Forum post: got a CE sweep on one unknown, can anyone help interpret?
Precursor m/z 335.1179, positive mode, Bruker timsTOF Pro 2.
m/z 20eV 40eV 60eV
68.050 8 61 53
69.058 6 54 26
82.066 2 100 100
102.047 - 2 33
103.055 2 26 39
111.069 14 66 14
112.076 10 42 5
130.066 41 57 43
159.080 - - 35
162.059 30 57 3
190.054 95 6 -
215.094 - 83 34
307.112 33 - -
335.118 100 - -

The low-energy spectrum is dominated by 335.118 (C15H19N4O3S+), the high-energy spectrum by 82.066 (C5H8N+).
Adduct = [M+H]+
Fragments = 215.094 C11H11N4O+, 190.054 C7H12NO3S+, 162.059 C6H12NO2S+, 112.076 C6H10NO+, 82.066 C5H8N+, 69.058 C4H7N+, 68.050 C4H6N+
Formula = C15H18N4O3S
Smiles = CS(=O)(=O)C1CCN(C(=O)Cn2cc(-c3ccccc3)nn2)C1
